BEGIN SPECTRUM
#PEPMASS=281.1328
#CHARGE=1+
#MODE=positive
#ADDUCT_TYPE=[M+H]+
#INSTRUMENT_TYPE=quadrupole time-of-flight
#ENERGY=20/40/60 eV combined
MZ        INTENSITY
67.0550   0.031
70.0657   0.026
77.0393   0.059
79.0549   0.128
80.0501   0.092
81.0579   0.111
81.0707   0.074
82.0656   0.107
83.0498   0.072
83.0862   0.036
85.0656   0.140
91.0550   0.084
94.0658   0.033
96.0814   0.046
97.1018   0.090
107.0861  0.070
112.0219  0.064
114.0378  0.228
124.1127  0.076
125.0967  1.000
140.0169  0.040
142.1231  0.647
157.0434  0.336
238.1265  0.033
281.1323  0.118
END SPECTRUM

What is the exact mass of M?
280.1245
Annotated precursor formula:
C14H21N2O2S+
Which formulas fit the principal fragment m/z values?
157.0434 C6H9N2OS+; 142.1231 C8H16NO+; 125.0967 C8H13O+; 114.0378 C5H8NS+; 85.0656 C5H9O+; 82.0656 C5H8N+; 81.0579 C5H7N+; 79.0549 C6H7+
Formula:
C14H20N2O2S
Please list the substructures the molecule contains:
urea, thiophene
Structure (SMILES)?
N(C(=O)NC1(C2CCCCO2)CC1)c1cscc1C
